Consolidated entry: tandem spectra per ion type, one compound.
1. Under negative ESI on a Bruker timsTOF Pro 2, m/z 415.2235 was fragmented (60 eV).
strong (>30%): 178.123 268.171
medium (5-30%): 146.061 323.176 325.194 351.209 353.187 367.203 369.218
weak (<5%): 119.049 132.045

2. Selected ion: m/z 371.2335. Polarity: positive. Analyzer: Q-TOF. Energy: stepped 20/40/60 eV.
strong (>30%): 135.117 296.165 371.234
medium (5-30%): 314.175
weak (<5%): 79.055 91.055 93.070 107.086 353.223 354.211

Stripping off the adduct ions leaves 370.2253 from 415.2235 as [M+HCOO]-; 370.2262 from 371.2335 as [M+H]+.
MolecularFormula: C22H30N2O3. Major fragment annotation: from the [M+H]+ precursor, 314.175 C19H24NO3+, 296.165 C19H22NO2+, 135.117 C10H15+, 107.086 C8H11+, 93.070 C7H9+. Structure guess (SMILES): CC(O)CNC(=O)c1ccc(CNC(=O)C23CC4CC(CC(C4)C2)C3)cc1. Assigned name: N-[(4-{[(2R)-2-hydroxypropyl]carbamoyl}phenyl)methyl]adamantane-1-carboxamide.
